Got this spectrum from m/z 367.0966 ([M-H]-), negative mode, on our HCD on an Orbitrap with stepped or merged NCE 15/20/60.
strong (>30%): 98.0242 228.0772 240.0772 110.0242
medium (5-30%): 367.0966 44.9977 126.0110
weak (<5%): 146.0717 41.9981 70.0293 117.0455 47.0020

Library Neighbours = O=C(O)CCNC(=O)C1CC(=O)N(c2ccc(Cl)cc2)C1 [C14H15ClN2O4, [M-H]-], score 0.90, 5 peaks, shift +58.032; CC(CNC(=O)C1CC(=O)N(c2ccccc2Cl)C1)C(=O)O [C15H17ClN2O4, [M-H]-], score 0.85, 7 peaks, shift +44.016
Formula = C19H17ClN4O2
Groups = amide; lactam; benzene ring; imidazole; aryl chloride
Smiles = C1(C(=O)NCc2nc3ccccc3[nH]2)CC(=O)N(c2ccc(Cl)cc2)C1
